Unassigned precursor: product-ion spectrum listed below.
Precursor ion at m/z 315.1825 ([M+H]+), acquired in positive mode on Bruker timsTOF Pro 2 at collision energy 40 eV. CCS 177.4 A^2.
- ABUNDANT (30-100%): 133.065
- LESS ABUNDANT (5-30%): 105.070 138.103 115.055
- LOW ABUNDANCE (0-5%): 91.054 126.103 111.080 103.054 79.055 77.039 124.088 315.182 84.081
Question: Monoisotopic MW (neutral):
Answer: 314.1743
Question: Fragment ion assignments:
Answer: 138.103 C7H12N3+; 133.065 C9H9O+; 126.103 C6H12N3+; 115.055 C9H7+; 105.070 C8H9+; 91.054 C7H7+
Question: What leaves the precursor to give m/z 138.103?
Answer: C10H11NO2
Question: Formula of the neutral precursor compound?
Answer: C17H22N4O2
Question: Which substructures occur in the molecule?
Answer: amide, benzene ring
Question: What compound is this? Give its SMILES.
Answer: CC(C)c1nnc(CNC(=O)C2OCCc3ccccc32)n1C
Question: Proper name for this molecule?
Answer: N-{[4-methyl-5-(propan-2-yl)-4H-1,2,4-triazol-3-yl]methyl}-3,4-dihydro-1H-2-benzopyran-1-carboxamide
